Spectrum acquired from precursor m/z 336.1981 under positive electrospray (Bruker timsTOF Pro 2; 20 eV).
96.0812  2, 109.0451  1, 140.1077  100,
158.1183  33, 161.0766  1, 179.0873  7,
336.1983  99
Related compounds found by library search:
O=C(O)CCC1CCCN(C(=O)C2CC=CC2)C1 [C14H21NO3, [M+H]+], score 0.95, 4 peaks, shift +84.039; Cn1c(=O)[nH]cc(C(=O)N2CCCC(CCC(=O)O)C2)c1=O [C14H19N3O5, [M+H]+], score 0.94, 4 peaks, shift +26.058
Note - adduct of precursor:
[M+H]+
Which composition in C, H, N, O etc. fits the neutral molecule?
C19H26FNO3
Interpreted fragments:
179.0873 C11H12FO+, 158.1183 C8H16NO2+, 140.1077 C8H14NO+
Which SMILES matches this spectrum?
CC(CC(=O)N1CCCC(CCC(=O)O)C1)Cc1cccc(F)c1
